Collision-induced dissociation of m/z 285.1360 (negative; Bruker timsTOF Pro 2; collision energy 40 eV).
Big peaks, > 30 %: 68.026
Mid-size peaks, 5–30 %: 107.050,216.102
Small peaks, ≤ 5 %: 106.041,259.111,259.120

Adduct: [M-H]-
Neutral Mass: 286.1430
Precursor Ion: C15H17N4O2-
Fragments: 216.102 C13H14NO2-; 107.050 C7H7O-; 68.026 C2H2N3-
Formula: C15H18N4O2
Rdbe: 9
Groups: amide; phenol; benzene ring; piperidine
Smiles: Cc1ccc(O)c(C(=O)N2CCCC(n3ccnn3)C2)c1
